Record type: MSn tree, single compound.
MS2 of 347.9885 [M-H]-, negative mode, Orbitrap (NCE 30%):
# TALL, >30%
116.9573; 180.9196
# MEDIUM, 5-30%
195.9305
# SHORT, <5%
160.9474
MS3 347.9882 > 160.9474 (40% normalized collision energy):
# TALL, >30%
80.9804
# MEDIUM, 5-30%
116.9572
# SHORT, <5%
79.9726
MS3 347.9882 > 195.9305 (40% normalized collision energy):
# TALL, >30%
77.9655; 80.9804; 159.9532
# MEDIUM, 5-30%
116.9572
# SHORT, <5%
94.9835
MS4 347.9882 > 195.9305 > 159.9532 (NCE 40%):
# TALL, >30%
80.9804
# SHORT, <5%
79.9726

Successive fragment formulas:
C11H11ClN3O4S2- -(C7H8N2O2)-> C4H3ClNO2S2- -(ClH)-> C4H2NO2S2-
Suggest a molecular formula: C11H12ClN3O4S2
Q: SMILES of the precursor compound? c1nn(C)c(C)c1C(NS(=O)(=O)c1ccc(Cl)s1)C(=O)O
